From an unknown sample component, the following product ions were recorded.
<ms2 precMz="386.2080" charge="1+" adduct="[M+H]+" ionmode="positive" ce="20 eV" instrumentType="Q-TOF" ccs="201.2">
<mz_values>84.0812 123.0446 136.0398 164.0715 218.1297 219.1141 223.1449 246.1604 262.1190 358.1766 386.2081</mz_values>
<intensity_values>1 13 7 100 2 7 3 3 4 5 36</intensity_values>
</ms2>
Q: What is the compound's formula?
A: C21H27N3O4
Q: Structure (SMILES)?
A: CCOc1nc(C)ccc1C(=O)N1CCC(NC(=O)c2cc(C)oc2C)CC1
